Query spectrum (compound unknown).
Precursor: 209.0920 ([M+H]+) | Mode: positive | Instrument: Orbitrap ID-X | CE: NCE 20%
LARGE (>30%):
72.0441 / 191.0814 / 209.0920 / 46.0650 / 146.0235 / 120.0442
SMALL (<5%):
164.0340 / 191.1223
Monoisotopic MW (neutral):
208.0848
What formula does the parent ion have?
C10H13N2O3+
Which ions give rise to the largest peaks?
191.0814 C10H11N2O2+; 72.0441 C3H6NO+; 46.0650 C2H8N+
Formula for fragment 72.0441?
C3H6NO+
So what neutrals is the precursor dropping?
H2O (water) to 191.0814
Elemental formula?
C10H12N2O3
How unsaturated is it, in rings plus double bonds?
6
Substructure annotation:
carboxylic acid, urea, benzene ring
SMILES:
OC(=O)c1cccc(NC(=O)N(C)C)c1
